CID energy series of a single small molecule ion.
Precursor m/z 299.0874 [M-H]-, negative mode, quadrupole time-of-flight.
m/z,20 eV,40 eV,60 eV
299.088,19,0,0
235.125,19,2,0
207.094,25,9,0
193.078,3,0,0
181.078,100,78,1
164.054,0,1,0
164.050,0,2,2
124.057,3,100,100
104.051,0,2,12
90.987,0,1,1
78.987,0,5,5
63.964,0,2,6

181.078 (C9H10FN2O-) rules the low-energy spectrum, and 124.057 (C7H7FN-) rules the high-energy one.
Formula	C13H17FN2O3S
Smiles	Cc1ccc(NC(=O)CN2CCS(=O)(=O)CC2)cc1F
